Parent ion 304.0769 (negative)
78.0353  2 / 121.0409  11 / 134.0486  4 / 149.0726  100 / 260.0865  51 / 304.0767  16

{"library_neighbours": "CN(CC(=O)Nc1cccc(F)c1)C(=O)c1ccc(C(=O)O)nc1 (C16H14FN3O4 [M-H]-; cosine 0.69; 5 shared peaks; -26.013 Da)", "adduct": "[M-H]-", "neutral_mass": "305.0834", "formula": "C14H15N3O3S", "fragments": "260.0865 C13H14N3OS-, 149.0726 C8H9N2O-, 134.0486 C7H6N2O-, 121.0409 C6H5N2O-", "neutral_losses": "CO2 (carbon dioxide) to 260.0865", "smiles": "O=C(O)c1ccc(C(=O)N(CC)CCc2nccs2)nc1", "instrument": "Bruker timsTOF Pro 2", "collision_energy": "20/40/60 eV combined", "ccs": "178.6"}
